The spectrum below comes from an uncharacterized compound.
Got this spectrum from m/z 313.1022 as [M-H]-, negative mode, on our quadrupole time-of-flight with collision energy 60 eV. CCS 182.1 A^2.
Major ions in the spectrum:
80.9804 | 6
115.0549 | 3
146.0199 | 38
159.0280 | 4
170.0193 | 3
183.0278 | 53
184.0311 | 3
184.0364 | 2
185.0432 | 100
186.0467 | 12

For [M-H]- the neutral molecule weighs 313.1022 + 1.0073 = 314.1095.
Mass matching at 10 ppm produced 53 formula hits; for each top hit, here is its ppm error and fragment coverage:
C8H20FN6O2PS +1.5 ppm, 100%
C11H17F3N2O5 +1.7 ppm, 95%
C17H18N2O2S +1.8 ppm, 100%
C10H15FN8OS +6.7 ppm, 100%
Coverage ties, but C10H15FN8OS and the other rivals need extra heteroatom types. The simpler C17H18N2O2S is right (+1.8 ppm; RDBE 10).
Fragments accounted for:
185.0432 C12H9S-, loss of C5H8N2O2
183.0278 C12H7S-, loss of C5H10N2O2
159.0280 C10H7S-, loss of C7H10N2O2
80.9804 C4HS-, loss of C13H16N2O2
Substructure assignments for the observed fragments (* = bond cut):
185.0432 *c1cc2c(s1)-c1ccccc1CC2
183.0278 *c1cc2c(s1)-c1ccccc1CC2
Identified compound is N-[2-({4H,5H-naphtho[1,2-b]thiophen-2-yl}formamido)ethyl]acetamide; C17H18N2O2S; CC(=O)NCCNC(=O)c1cc2c(s1)-c1ccccc1CC2
Remember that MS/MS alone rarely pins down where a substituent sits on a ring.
